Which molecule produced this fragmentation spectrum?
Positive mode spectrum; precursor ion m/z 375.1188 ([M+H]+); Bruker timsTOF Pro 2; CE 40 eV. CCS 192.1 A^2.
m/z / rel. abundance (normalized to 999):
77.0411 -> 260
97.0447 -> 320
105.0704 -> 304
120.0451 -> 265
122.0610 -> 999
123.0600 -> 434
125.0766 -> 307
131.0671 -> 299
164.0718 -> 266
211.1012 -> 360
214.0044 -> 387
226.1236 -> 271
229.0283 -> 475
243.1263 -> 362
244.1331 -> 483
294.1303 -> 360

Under [M+H]+, neutral M equals 375.1188 - 1.0073 = 374.1115 Da.
The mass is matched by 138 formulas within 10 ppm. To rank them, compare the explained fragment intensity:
C16H20F2N2O4S +0.9 ppm, 100%
C9H15ClF4N10 +2.5 ppm, 96%
C15H18F3N4O2P -1.1 ppm, 94%
Best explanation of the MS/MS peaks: C16H20F2N2O4S (+0.9 ppm, RDBE 7).
The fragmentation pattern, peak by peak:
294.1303 C16H18F2NO2+, loss of H3NO2S
244.1331 C15H18NO2+, loss of CH3F2NO2S
214.0044 C7H6N2O4S+, loss of C9H15F2
125.0766 C8H10F+, loss of C8H11FN2O4S
123.0600 C8H8F+, loss of C8H13FN2O4S
105.0704 C8H9+, loss of C8H12F2N2O4S
97.0447 C6H6F+, loss of C10H15FN2O4S
The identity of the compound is COc1ccc(S(N)(=O)=O)cc1NC(=O)CC12CCCCC1C2(F)F, formula C16H20F2N2O4S.
